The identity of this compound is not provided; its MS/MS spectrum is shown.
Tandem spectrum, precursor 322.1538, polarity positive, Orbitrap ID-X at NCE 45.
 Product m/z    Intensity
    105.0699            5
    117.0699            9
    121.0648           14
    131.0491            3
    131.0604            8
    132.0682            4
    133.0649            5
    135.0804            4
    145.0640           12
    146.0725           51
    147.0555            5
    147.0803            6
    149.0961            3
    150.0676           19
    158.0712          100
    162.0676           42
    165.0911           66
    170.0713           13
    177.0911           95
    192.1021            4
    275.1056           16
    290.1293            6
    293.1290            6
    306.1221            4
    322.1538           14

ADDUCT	[M+H]+
FORMULA	C19H19N3O2
SMILES	COc1cc2c(cc1OC)CN(c1cnc3ccccc3n1)CC2
